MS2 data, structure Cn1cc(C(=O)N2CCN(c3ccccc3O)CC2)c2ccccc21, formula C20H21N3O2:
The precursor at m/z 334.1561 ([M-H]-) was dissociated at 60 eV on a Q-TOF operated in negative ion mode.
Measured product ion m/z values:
[90.035, 6] (C6H4N-)
[93.034, 34] (C6H5O-)
[94.044, 8]
[102.035, 6] (C7H4N-)
[106.068, 6] (C7H8N-)
[107.037, 5] (C6H5NO-)
[108.045, 83] (C6H6NO-)
[118.030, 100] (C7H4NO-)
[128.050, 5] (C9H6N-)
[132.046, 36] (C8H6NO-)
[134.061, 97] (C8H8NO-)
[160.077, 13] (C10H10NO-)
CCS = 183.4
